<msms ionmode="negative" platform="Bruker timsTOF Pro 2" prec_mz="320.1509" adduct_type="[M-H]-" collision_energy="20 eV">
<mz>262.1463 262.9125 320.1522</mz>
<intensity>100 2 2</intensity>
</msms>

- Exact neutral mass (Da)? 321.1576
- Formulas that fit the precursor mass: C17H23NO5 (+1.7 ppm), C10H21ClFN9 (-3.3 ppm), C12H24ClF4N3 (-4.1 ppm); 26 CHNOPSFCl formulas within 10 ppm
- What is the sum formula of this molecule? C17H23NO5
- Annotated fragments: 262.1463 C15H20NO3-
- Suggested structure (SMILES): C1COCCC(C)N1C(=O)c1cc(C)c(OCC(=O)O)c(C)c1
